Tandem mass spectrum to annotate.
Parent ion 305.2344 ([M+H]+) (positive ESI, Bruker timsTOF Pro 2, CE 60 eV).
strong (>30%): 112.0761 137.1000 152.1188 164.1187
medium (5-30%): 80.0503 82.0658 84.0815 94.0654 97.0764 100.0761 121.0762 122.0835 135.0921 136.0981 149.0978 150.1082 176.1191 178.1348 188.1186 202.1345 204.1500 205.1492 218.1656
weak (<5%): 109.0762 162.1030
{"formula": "C17H28N4O", "smiles": "CCc1cc(N2CC(C)C(N3CCOCC3)C2)nc(CC)n1"}
